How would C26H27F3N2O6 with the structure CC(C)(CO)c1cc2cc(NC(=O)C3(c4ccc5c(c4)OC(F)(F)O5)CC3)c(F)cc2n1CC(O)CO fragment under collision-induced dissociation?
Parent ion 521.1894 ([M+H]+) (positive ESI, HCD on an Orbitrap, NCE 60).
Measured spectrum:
57.0335 2 C3H5O+
103.0542 53 C8H7+
131.0491 100 C9H7O+
148.0557 3
149.0511 7
163.0666 18
175.0667 4 C10H8FN2+
189.0823 4 C11H10FN2+
197.0409 76 C10H7F2O2+
205.0772 4 C11H10FN2O+
217.0773 7 C12H10FN2O+
223.0879 39 C11H12FN2O2+
224.0956 7 C11H13FN2O2+
229.0775 10 C13H10FN2O+
237.1036 4
243.0928 7 C14H12FN2O+
359.0631 4
387.0946 6 C20H14F3N2O3+
420.0932 2 C20H15F3N2O5+
421.1362 3 C24H19F2N2O3+
